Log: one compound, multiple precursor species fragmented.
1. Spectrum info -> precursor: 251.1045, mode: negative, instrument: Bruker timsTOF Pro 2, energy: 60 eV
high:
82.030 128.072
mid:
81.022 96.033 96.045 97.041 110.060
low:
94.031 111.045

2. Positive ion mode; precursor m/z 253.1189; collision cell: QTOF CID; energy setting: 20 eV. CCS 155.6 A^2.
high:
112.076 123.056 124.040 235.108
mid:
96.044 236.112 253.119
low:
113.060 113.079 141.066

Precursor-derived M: 252.1118 from 251.1045 as [M-H]-; 252.1116 from 253.1189 as [M+H]+.
1. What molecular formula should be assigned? C12H16N2O4
2. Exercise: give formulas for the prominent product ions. from the [M-H]- precursor, 128.072 C6H10NO2-, 110.060 C6H8NO-, 97.041 C4H5N2O-, 82.030 C4H4NO-, 81.022 C4H3NO-
3. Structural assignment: Cc1cc(CC(=O)NC2CCC(C(=O)O)C2)no1
